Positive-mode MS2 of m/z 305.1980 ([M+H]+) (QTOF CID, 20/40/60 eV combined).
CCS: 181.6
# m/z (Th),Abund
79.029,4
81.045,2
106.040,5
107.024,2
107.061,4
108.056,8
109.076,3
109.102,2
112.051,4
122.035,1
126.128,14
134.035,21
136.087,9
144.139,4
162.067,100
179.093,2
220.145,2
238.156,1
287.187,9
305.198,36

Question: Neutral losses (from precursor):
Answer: H2O (water) to 287.187
Question: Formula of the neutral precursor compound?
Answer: C16H24N4O2
Question: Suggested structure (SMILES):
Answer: O=C(NCC1(O)CCCCCC1)Nc1cnc(C2CC2)nc1
Question: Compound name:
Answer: 3-(2-cyclopropylpyrimidin-5-yl)-1-[(1-hydroxycycloheptyl)methyl]urea
